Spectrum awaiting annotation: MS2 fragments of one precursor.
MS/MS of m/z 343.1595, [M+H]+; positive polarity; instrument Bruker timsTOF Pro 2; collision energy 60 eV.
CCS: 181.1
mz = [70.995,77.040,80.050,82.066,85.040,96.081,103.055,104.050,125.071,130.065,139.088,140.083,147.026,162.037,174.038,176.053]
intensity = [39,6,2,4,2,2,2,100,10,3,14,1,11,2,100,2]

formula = C18H22N4OS
smiles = c1cccc(-c2nc(CN3CCC(N4CCNC4=O)CC3)cs2)c1
